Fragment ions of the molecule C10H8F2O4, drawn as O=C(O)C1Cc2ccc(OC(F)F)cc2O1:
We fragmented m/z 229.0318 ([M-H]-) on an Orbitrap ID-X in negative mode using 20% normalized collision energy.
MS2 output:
117.034=64 "C8H5O-"|137.040=50 "C8H6FO-"|165.035=211 "C9H6FO2-"|185.041=999 "C9H7F2O2-"|201.036=23 "C9H7F2O3-"|229.031=299 "C10H7F2O4-"
